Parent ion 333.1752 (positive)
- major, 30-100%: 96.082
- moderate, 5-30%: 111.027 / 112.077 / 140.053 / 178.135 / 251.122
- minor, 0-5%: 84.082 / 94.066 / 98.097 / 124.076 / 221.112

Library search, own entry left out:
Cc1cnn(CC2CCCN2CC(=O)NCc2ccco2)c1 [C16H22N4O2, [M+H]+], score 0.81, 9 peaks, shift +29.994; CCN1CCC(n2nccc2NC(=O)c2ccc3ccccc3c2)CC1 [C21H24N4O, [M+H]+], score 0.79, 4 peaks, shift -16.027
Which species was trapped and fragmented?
[M+H]+
Candidate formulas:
C13H27ClF2N2O3 (+0.3 ppm), C12H27F2N2O4P (+0.8 ppm), C17H24N4OS (+2.5 ppm), C14H28N4OS2 (-7.6 ppm), C9H23ClF2N8O (+8.4 ppm); 36 CHNOPSFCl formulas within 10 ppm
What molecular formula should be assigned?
C17H24N4OS
Major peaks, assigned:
251.122 C13H19N2OS+; 221.112 C12H17N2S+; 178.135 C10H16N3+; 140.053 C7H10NS+; 124.076 C7H10NO+; 112.077 C6H10NO+; 111.027 C6H7S+; 96.082 C6H10N+
Structure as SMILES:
Cc1cnn(CC2CCCN2CC(=O)NCCc2ccsc2)c1
Which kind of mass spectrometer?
Bruker timsTOF Pro 2
Collision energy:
40 eV
Collision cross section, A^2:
179.6
